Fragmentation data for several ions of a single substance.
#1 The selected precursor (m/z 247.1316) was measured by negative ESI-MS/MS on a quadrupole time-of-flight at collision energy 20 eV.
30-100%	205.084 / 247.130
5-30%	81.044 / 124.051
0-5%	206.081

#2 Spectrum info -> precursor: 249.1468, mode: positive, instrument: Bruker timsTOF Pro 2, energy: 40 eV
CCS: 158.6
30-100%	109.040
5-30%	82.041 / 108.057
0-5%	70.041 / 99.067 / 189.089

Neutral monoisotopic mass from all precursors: 248.1389 from 247.1316 as [M-H]-; 248.1395 from 249.1468 as [M+H]+.
Formula	C11H16N6O
Fragments	from the [M+H]+ precursor, 109.040 C5H5N2O+; 108.057 C5H6N3+; 99.067 C3H7N4+; 82.041 C3H4N3+
Smiles	Cc1cc(C(=O)NCc2nncn2C(C)C)[nH]n1
